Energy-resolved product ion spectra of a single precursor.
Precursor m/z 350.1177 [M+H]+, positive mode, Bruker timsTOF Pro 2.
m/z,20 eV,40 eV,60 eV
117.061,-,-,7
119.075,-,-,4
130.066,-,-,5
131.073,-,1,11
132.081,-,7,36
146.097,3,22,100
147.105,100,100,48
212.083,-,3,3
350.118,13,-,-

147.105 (C10H13N+) rules the low-energy spectrum, and 146.097 (C10H12N+) rules the high-energy one.
fragments: 147.105 C10H13N+, 146.097 C10H12N+, 132.081 C9H10N+, 131.073 C9H9N+
formula: C16H19N3O4S
name: ethyl 5-[(6-methyl-1,2,3,4-tetrahydroquinolin-1-yl)sulfonyl]-1H-pyrazole-4-carboxylate
smiles: CCOC(=O)c1cn[nH]c1S(=O)(=O)N1CCCc2cc(C)ccc21
